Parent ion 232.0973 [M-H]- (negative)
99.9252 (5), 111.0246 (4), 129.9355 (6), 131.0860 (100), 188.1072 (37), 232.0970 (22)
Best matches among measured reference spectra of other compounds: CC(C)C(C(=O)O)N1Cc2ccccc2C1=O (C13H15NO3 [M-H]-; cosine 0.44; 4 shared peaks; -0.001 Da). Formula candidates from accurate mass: C11H17F2NS (-1.7 ppm), C13H15NO3 (-2.6 ppm), C6H12FN7O2 (+4.0 ppm); 6 CHNOPSFCl formulas within 5 ppm. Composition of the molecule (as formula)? C13H15NO3. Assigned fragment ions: 188.1072 C12H14NO-; 131.0860 C10H11-. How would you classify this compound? Piperidines. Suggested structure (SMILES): CN1C(=O)CCC(C(=O)O)C1c1ccccc1. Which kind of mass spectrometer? Orbitrap ID-X. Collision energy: 30% (normalized).
